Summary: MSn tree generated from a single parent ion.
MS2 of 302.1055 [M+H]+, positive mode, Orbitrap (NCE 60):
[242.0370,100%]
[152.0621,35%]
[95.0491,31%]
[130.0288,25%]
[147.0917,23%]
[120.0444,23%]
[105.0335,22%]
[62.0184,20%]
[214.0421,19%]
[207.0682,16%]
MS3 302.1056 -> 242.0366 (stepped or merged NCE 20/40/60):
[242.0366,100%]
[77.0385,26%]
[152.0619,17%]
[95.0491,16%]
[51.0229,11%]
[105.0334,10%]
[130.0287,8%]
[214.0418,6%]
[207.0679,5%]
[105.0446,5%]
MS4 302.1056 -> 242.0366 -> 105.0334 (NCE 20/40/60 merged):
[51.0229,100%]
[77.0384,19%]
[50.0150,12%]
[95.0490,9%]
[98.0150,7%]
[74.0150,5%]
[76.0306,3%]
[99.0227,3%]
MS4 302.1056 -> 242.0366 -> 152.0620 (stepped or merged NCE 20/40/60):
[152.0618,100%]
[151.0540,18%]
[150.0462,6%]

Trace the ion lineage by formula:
C16H17ClN3O+ -(C2H8N2)-> C14H9ClNO+ -(C7H4ClN)-> C7H5O+
FORMULA	C16H16ClN3O
SMILES	CN1C(=O)c2ccccc2NC(c2ccccc2Cl)N1C
